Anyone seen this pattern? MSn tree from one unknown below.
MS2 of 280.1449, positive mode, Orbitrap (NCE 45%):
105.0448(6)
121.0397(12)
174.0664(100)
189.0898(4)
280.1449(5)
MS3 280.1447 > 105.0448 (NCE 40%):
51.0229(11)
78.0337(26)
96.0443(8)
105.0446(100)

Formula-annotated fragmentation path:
C17H18N3O+ -(C11H13NO)-> C6H5N2+
adduct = [M+H]+
formula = C17H17N3O
smiles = CCC(Cc1ccccc1)c1nc(-c2cccnc2)no1
